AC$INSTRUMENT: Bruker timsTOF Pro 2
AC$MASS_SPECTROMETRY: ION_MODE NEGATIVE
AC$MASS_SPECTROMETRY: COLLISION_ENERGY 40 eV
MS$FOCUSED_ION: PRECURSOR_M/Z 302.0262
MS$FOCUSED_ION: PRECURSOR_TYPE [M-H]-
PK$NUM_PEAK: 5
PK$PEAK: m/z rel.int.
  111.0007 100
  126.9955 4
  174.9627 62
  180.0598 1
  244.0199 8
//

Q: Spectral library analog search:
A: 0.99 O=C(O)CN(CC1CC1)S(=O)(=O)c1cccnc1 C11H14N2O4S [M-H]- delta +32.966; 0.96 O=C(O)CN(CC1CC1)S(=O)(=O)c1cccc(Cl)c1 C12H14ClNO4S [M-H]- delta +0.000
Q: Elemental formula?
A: C12H14ClNO4S
Q: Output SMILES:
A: O=C(O)CN(CC1CC1)S(=O)(=O)c1ccc(Cl)cc1
